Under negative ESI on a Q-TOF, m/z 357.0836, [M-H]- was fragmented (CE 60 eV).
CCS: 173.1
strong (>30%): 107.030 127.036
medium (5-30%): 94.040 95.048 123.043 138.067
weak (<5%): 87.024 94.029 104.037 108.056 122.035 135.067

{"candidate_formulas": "C14H16F2N4O3S (-0.7 ppm), C10H15N8O5P (+1.6 ppm), C19H13F3N2O2 (-5.7 ppm), C12H13F3N8S (-7.6 ppm); 120 CHNOPSFCl formulas within 10 ppm", "formula": "C14H16F2N4O3S", "fragments": "138.067 C6H8N3O-, 127.036 C7H5F2-, 107.030 C7H4F-, 94.040 C4H4N3-, 87.024 C7H3-", "smiles": "c1(S(=O)(=O)N2CC(OC)C(c3c[nH]nn3)C2)cc(C)c(F)cc1F"}
